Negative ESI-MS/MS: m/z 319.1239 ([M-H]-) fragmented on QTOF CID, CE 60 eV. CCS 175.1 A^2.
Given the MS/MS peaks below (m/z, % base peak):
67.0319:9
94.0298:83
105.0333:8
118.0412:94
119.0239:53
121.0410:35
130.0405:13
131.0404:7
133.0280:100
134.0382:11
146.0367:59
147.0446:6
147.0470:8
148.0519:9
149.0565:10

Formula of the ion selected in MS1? C15H19N4O2S-. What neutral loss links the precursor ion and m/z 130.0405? C8H15NO2S. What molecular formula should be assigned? C15H20N4O2S. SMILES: CCSC1CCCC1NC(=O)c1cc(=O)[nH]c2ncn(C)c12. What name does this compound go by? N-[2-(ethylsulfanyl)cyclopentyl]-1-methyl-5-oxo-1H,4H,5H-imidazo[4,5-b]pyridine-7-carboxamide.
